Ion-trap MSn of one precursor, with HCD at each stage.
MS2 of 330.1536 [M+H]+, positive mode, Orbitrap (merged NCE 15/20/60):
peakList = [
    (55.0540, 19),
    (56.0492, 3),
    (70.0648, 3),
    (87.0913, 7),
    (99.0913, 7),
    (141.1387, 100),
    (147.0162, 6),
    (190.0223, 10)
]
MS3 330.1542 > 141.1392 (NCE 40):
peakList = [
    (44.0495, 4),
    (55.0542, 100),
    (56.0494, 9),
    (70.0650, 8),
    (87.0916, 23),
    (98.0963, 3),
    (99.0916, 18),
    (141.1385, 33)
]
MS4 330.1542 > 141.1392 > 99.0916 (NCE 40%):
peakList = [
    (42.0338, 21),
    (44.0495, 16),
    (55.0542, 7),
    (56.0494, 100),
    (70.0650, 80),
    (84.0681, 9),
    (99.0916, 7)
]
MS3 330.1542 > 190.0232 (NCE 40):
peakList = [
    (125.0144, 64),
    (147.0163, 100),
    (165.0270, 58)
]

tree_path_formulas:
C14H19F3N5O+ -(C6H2F3N3O)-> C8H17N2+ -(C3H6)-> C5H11N2+
C14H19F3N5O+ -(C8H16N2)-> C6H3F3N3O+
Deduce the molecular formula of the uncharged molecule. C14H18F3N5O. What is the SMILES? O=C(Nc1cc(C(F)(F)F)ncn1)N1CCN(C2CCC2)CC1. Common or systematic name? 4-cyclobutyl-N-[6-(trifluoromethyl)pyrimidin-4-yl]piperazine-1-carboxamide.
